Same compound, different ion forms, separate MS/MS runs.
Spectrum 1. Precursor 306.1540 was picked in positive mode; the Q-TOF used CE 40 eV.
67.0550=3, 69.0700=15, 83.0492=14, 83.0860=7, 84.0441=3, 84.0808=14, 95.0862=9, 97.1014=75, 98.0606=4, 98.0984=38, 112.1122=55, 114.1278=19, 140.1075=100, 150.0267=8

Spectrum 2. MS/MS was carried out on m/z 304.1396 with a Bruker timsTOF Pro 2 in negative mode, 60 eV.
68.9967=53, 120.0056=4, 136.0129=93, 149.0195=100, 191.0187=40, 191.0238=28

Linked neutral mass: 305.1467 from 306.1540 as [M+H]+; 305.1469 from 304.1396 as [M-H]-
Which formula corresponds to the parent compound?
C12H18F3N5O
Identify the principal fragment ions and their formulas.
from the [M-H]- precursor, 191.0187 C5H2F3N4O-, 136.0129 C3HF3N3-, 68.9967 CF3-
Structure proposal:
CC1CC(C)CN(C(=O)NCc2nc(C(F)(F)F)n[nH]2)C1
